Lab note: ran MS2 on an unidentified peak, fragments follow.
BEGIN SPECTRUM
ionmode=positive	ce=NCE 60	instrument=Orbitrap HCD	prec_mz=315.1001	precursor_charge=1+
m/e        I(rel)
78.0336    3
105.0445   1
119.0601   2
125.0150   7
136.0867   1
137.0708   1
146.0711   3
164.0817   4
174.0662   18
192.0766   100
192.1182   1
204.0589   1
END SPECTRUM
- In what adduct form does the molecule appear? [M+H]+
- Based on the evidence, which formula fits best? C16H15ClN4O
- Contained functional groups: amide; benzene ring; pyrazole; pyrimidine; aryl chloride
- Best-matching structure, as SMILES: Cc1cc(C)n2ncc(C(=O)NCc3ccc(Cl)cc3)c2n1
